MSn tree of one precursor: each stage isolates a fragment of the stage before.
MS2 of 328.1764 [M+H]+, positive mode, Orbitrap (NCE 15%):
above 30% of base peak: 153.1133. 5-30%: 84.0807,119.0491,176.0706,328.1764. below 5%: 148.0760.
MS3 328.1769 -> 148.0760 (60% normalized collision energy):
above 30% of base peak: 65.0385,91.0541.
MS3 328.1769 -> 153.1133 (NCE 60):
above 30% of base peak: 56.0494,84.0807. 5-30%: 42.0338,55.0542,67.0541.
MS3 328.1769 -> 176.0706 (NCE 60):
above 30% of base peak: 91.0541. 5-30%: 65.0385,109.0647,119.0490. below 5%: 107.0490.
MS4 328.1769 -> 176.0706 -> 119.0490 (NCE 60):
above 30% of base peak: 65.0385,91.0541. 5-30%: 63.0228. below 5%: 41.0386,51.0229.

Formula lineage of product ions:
C17H22N5O2+ -(C8H12N4O)-> C9H10NO+
C17H22N5O2+ -(C10H9NO2)-> C7H13N4+
C17H22N5O2+ -(C7H12N4)-> C10H10NO2+ -(C2H3NO)-> C8H7O+
Formula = C17H21N5O2
Smiles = Cc1ccccc1C(=O)NCC(=O)N1CCCC(n2cncn2)C1
